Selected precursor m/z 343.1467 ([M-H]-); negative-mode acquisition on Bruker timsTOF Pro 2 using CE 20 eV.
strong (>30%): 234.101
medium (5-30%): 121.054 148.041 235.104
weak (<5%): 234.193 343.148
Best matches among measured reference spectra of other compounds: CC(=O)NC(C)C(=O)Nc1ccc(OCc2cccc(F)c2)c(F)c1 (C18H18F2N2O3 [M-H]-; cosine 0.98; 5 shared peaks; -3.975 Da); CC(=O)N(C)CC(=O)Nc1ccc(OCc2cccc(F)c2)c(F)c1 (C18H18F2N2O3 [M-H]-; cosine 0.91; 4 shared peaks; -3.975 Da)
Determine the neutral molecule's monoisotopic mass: 344.1536
Formulas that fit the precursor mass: C19H21FN2O3 (+1.0 ppm), C22H20N2O2 (+4.4 ppm), C12H26FN2O6P (+7.9 ppm), C17H20F4N2O (+8.1 ppm); 60 CHNOPSFCl formulas within 10 ppm
Formula: C19H21FN2O3
Substructure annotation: amide; benzene ring; aryl fluoride
Propose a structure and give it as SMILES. c1(F)cccc(COc2ccc(NC(=O)CNC(=O)CC)c(C)c2)c1
